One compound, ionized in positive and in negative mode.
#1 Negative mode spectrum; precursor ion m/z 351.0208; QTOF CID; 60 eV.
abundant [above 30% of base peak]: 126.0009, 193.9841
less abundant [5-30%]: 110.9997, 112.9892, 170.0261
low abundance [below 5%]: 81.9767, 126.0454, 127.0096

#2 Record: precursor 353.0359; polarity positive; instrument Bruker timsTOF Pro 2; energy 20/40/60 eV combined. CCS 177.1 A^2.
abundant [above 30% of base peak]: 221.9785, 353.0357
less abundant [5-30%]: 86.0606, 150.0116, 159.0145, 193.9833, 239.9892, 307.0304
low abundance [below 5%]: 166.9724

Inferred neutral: 352.0281 from 351.0208 as [M-H]-, 352.0286 from 353.0359 as [M+H]+
FORMULA: C15H13ClN2O4S
FRAGMENTS: from the [M+H]+ precursor, 307.0304 C14H12ClN2O2S+; 221.9785 C10H5ClNOS+; 193.9833 C9H5ClNS+; 86.0606 C4H8NO+
SMILES: O=C(O)C1CN(C(=O)c2csc(-c3ccc(Cl)cc3)n2)CCO1
